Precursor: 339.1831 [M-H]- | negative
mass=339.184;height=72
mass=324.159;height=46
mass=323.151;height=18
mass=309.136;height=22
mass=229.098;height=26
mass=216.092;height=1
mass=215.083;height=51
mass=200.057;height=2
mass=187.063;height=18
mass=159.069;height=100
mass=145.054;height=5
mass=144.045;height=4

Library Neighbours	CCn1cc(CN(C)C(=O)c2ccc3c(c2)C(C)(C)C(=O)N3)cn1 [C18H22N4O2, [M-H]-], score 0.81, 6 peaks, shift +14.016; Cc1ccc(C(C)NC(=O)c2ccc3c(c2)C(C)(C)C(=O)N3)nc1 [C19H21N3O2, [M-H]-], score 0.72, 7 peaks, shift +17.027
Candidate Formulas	C19H24N4O2 (+1.3 ppm), C9H25FN10OS (-4.1 ppm), C18H28O6 (+5.3 ppm), C11H29ClN8S (-6.1 ppm); 38 CHNOPSFCl formulas within 10 ppm
Formula	C19H24N4O2
Precursor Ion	C19H23N4O2-
Fragments	324.159 C18H20N4O2-, 323.151 C18H19N4O2-, 309.136 C17H17N4O2-, 229.098 C13H13N2O2-, 215.083 C12H11N2O2-, 144.045 C9H6NO-
Neutral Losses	CH3 (a methyl radical) to 324.159
Smiles	CCN(Cc1cnn(CC)c1)C(=O)c1ccc2c(c1)C(C)(C)C(=O)N2
Instrument	Bruker timsTOF Pro 2
Collision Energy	40 eV
Ccs	190.5
